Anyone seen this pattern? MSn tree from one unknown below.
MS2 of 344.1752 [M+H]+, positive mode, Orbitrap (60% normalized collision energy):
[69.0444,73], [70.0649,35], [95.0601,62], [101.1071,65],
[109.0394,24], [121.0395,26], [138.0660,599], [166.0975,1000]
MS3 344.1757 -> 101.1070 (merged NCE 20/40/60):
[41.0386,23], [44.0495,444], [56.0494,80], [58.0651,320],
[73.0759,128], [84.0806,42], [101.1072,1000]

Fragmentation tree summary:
C14H26N5O3S+ -(C9H13N3O3S)-> C5H13N2+
{"formula": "C14H25N5O3S", "smiles": "CCn1nc(C)c(NC(=O)N2CCCN(S(C)(=O)=O)CC2)c1C"}
